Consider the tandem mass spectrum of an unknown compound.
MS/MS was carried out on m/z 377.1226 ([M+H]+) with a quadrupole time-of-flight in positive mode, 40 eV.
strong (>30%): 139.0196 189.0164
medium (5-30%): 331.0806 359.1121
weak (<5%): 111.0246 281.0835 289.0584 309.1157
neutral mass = 376.1147
fragments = 359.1121 C18H14F3N4O+; 331.0806 C16H10F3N4O+; 189.0164 C8H4F3O2+; 139.0196 C7H4FO2+
neutral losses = H2O (water) to 359.1121
formula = C18H15F3N4O2
rdbe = 12
smiles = c1(-c2ccccc2NC(=O)c2ccc(OC(F)F)c(F)c2)nc(CC)n[nH]1
name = 4-(difluoromethoxy)-N-[2-(3-ethyl-1H-1,2,4-triazol-5-yl)phenyl]-3-fluorobenzamide
